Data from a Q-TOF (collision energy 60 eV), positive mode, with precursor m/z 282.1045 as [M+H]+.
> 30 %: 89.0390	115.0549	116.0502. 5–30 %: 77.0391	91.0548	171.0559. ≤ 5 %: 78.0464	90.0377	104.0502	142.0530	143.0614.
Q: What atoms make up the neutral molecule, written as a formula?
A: C16H12FN3O
Q: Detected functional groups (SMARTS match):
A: amide; benzene ring; pyrazole; aryl fluoride
Q: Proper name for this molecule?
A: N-(2-fluorophenyl)-5-phenyl-1H-pyrazole-3-carboxamide
Q: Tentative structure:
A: O=C(Nc1ccccc1F)c1cc(-c2ccccc2)[nH]n1
